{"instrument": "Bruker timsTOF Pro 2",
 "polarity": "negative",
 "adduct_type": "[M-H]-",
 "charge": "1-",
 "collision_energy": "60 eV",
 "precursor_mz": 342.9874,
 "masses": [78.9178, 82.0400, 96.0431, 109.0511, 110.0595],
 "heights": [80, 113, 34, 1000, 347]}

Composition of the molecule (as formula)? C11H13BrN4O2S
Resolved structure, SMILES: Cc1nc(NS(=O)(=O)Cc2ccc(Br)cc2)n(C)n1
